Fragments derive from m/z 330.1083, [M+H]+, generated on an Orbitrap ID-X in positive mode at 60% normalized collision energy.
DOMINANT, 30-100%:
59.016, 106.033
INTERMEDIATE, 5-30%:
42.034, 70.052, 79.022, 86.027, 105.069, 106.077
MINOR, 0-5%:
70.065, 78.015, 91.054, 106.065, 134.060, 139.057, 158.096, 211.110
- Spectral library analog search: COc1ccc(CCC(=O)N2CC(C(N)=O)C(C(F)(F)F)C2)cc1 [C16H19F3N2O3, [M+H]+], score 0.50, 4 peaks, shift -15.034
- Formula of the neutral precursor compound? C14H17F2N3O2S
- Key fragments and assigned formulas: 139.057 C8H11S+, 105.069 C8H9+
- Substructure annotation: sulfonamide; benzene ring; pyrazole
- 2D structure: Cc1cc(C)c(S(=O)(=O)Nc2c(C(F)F)n[nH]c2C)c(C)c1
